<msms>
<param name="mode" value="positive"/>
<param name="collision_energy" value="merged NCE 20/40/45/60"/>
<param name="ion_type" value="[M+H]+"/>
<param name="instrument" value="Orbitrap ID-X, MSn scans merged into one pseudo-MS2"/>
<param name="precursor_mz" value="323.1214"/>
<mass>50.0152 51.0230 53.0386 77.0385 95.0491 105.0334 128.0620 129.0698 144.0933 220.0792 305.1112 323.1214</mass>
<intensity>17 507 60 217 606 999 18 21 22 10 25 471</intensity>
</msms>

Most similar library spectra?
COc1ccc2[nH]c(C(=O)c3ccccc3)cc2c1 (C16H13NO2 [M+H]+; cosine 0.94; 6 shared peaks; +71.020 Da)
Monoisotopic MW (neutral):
322.1140
Formulas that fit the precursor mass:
C13H17F3N2O4 (+0.3 ppm), C19H18N2OS (+0.4 ppm), C9H16F2N8OS (+1.7 ppm), C7H21F2N6O2PS (-3.5 ppm), C11H22F3O5P (-4.9 ppm); 29 CHNOPSFCl formulas within 5 ppm
Identify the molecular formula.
C19H18N2OS
Formula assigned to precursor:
C19H19N2OS+
Calc. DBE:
12
Detected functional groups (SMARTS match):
amide, benzene ring, thiazole
What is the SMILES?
Cc1cc(C)c(-c2csc(NC(=O)c3ccccc3)n2)c(C)c1
Any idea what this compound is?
INH6
